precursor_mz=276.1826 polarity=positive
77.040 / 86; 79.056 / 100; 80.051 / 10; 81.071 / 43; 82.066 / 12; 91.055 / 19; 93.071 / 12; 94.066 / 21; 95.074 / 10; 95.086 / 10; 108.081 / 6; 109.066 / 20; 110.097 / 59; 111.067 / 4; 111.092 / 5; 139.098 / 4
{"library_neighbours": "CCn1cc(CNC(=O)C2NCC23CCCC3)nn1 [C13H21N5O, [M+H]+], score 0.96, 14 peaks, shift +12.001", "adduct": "[M+H]+", "formula": "C14H21N5O", "precursor_ion": "C14H22N5O+", "rdbe": "7", "smiles": "C1CN(C(=O)C2NCC23CCCC3)Cc2cnnn2C1", "name": "1-{4H,5H,6H,7H,8H-[1,2,3]triazolo[1,5-a][1,4]diazepine-5-carbonyl}-2-azaspiro[3.4]octane", "instrument": "Bruker timsTOF Pro 2", "collision_energy": "60 eV", "ccs": "168.2"}
